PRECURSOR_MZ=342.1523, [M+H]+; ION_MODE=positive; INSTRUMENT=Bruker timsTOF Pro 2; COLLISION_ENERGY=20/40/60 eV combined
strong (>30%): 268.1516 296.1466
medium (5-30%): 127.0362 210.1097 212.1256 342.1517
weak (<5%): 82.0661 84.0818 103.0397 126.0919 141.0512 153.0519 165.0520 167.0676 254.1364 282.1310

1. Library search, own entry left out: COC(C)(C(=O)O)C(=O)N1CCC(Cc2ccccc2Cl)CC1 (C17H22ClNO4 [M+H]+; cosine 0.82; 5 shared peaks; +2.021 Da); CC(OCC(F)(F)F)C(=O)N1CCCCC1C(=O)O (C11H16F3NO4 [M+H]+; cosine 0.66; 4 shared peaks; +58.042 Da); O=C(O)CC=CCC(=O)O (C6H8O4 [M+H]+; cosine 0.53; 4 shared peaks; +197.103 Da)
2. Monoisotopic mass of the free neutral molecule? 341.1439
3. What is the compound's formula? C17H21F2NO4
4. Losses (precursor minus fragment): CH2O2 (formic acid (or H2O + CO)) to 296.1466
5. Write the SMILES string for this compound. COC(C)(C(=O)O)C(=O)N1CCC(Cc2ccc(F)c(F)c2)CC1
